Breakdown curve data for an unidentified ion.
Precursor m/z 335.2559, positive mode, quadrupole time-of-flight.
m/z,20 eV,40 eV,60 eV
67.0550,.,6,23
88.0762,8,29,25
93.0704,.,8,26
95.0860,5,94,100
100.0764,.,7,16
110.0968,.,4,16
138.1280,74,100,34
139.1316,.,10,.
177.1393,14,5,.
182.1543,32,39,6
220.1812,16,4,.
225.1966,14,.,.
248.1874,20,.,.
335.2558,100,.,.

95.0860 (C7H11+) becomes the base peak at high energy, while 335.2558 (C17H31N6O+) holds that role at low energy.
Which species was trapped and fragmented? [M+H]+. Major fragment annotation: 248.1874 C13H22N5+, 225.1966 C13H25N2O+, 182.1543 C11H20NO+, 177.1393 C11H17N2+, 138.1280 C9H16N+, 110.0968 C7H12N+, 100.0764 C5H10NO+, 95.0860 C7H11+. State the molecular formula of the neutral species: C17H30N6O. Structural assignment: CC(NCC1(N2CCOCC2)CCCCC1)c1nnnn1C1CC1.
